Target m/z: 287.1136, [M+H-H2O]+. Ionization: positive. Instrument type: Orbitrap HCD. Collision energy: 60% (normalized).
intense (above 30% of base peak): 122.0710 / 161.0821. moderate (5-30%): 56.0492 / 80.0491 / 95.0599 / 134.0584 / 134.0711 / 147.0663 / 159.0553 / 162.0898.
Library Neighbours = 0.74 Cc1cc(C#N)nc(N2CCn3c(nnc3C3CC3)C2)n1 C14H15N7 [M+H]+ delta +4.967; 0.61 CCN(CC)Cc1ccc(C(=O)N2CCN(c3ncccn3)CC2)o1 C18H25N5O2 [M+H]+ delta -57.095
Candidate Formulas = C14H16N4O4 (-0.9 ppm), C11H20ClF3N2O2 (+1.1 ppm), C13H20O8 (+3.5 ppm), C11H17FN4O5 (-4.6 ppm); 21 CHNOPSFCl formulas within 5 ppm
Formula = C14H16N4O4
Groups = amide, pyrimidine
Smiles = Cc1cc(=O)c(OCC(=O)NCCNc2ncccn2)co1
